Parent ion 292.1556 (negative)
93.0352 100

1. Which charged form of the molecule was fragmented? [M-H]-
2. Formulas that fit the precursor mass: C16H23NO4 (+0.6 ppm), C13H24FNO5 (-3.3 ppm), C17H19N5 (-4.0 ppm), C10H24N5O3P (+4.1 ppm); 14 CHNOPSFCl formulas within 10 ppm
3. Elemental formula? C16H23NO4
4. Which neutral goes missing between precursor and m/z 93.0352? C10H17NO3
5. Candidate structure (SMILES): CCC1(O)CCN(CCOc2cccc(C(=O)O)c2)CC1
6. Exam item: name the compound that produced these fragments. 3-[2-(4-ethyl-4-hydroxypiperidin-1-yl)ethoxy]benzoic acid
7. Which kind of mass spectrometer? Bruker timsTOF Pro 2
8. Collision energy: 40 eV
9. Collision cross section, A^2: 168.7
